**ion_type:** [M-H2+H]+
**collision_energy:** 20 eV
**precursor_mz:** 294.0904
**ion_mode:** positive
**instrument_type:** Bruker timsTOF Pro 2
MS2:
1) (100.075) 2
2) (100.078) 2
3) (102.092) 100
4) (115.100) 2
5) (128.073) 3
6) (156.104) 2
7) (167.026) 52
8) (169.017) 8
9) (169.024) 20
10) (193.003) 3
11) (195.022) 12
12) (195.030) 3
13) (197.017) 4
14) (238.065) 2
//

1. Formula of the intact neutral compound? C15H18ClNO3
2. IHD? 7
3. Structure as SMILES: CC1COCCN1C(=O)C1COc2ccc(Cl)cc2C1
4. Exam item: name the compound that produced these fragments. 4-(6-chloro-3,4-dihydro-2H-1-benzopyran-3-carbonyl)-3-methylmorpholine
